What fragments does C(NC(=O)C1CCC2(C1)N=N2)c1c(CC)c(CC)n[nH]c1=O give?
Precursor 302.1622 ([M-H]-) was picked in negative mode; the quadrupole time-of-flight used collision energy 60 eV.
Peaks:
(108.033 0.22) / (121.052 0.08) / (136.064 0.20) / (146.047 0.18) / (147.058 0.38) C8H7N2O- / (148.050 0.18) C7H6N3O- / (149.072 0.46) C8H9N2O- / (151.077 0.29) / (151.087 1.00) C8H11N2O- / (163.085 0.85) / (164.094 0.21)
